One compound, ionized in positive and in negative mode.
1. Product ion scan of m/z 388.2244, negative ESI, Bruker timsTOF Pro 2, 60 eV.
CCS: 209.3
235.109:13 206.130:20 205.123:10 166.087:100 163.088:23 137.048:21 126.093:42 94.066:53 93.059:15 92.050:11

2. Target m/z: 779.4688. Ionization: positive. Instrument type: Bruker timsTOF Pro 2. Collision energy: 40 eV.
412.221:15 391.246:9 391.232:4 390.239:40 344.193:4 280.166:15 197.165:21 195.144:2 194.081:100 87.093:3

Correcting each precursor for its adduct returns 389.2317 from 388.2244 as [M-H]-; 389.2308 from 779.4688 as [2M+H]+.
formula	C21H31N3O4
fragments	from the [2M+H]+ precursor, 390.239 C21H32N3O4+; 280.166 C14H22N3O3+; 197.165 C11H21N2O+; 194.081 C10H12NO3+
smiles	C(=O)(OCC)c1c(C)[nH]c(C(=O)N2CCN(C(=O)CC3CCCC3)CC2)c1C
